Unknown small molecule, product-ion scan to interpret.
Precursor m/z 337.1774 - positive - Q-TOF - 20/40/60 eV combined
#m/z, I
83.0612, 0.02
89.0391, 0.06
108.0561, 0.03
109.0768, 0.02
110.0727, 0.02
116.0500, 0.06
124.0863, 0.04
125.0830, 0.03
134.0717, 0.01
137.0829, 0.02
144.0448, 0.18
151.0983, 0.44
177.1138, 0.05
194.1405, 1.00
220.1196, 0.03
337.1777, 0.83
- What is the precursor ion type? [M+H]+
- Candidate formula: C18H20N6O
- Output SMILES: Cc1cc(N2CCN(C(=O)c3cc4ccccc4[nH]3)CC2)nc(N)n1
